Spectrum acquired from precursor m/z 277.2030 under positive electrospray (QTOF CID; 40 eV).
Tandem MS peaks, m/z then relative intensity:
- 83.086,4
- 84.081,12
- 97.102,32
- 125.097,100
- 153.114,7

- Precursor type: [M+H]+
- Neutral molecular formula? C15H24N4O
- Name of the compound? 1-(2,2,3,3-tetramethylcyclopropanecarbonyl)-4-(1H-1,2,3-triazol-1-yl)piperidine
- Can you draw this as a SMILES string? CC1(C)C(C(=O)N2CCC(n3ccnn3)CC2)C1(C)C
